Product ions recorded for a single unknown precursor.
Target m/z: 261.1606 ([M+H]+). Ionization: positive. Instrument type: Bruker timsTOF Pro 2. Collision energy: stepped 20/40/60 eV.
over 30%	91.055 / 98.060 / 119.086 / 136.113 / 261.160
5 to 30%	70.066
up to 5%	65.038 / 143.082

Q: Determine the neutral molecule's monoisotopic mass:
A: 260.1525
Q: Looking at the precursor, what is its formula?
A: C15H21N2O2+
Q: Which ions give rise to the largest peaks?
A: 136.113 C9H14N+, 119.086 C9H11+, 98.060 C5H8NO+, 91.055 C7H7+, 70.066 C4H8N+
Q: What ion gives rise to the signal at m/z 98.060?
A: C5H8NO+
Q: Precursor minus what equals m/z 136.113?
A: C6H7NO2
Q: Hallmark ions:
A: 91.055 = benzyl/tropylium
Q: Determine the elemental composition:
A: C15H20N2O2
Q: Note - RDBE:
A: 7
Q: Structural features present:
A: amide; lactam; benzene ring
Q: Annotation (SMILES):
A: CC(CNC(=O)C1CCCC(=O)N1)c1ccccc1
Q: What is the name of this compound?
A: 6-oxo-N-(2-phenylpropyl)piperidine-2-carboxamide
